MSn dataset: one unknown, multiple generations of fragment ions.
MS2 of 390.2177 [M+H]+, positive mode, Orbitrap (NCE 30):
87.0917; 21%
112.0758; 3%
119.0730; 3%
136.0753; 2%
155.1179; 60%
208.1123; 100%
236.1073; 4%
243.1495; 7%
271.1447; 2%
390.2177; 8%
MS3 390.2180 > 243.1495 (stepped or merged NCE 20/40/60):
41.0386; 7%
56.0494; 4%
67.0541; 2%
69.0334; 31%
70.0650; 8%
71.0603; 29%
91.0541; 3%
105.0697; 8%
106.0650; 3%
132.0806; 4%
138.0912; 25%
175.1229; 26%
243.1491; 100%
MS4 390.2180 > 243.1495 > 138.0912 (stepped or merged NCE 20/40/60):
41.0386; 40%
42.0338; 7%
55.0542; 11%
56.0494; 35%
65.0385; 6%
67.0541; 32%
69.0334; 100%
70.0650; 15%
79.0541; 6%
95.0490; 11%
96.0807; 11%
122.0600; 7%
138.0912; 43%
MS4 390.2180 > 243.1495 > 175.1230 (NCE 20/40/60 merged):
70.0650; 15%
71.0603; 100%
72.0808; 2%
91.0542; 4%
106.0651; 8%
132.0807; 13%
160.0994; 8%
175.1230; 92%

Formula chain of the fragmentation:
C24H28N3O2+ -(C9H9NO)-> C15H19N2O+ -(C7H7N)-> C8H12NO+
C24H28N3O2+ -(C9H9NO)-> C15H19N2O+ -(C4H4O)-> C11H15N2+
formula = C24H27N3O2
smiles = O=C(C1CC1)N1CCN(C(=O)C(c2ccccc2)N2CCc3ccccc32)CC1
